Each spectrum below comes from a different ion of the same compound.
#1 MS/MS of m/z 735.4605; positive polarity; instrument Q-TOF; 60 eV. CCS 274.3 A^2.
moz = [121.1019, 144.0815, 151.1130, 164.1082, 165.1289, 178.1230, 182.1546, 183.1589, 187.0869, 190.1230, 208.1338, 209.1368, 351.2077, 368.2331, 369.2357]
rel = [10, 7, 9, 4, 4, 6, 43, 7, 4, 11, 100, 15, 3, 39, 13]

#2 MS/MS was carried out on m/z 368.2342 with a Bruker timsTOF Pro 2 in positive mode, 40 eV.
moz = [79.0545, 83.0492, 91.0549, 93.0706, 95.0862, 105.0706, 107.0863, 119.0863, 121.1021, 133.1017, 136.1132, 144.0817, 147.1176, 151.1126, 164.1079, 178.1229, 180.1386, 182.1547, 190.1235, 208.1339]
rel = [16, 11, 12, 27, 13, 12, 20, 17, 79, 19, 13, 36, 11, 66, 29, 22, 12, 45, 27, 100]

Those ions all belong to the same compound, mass 367.2266 from 735.4605 as [2M+H]+; 367.2269 from 368.2342 as [M+H]+.
Formula: C22H29N3O2
Fragments: from the [2M+H]+ precursor, 368.2331 C22H30N3O2+, 208.1338 C12H18NO2+, 190.1230 C12H16NO+, 182.1546 C11H20NO+, 121.1019 C9H13+
Smiles: O=C(NCCc1cccc2[nH]ccc12)N1CC2(CCOCC2)C2CCCC21
Name: rac-(3aR,6aR)-N-[2-(1H-indol-4-yl)ethyl]-hexahydro-1H-spiro[cyclopenta[b]pyrrole-3,4'-oxane]-1-carboxamide
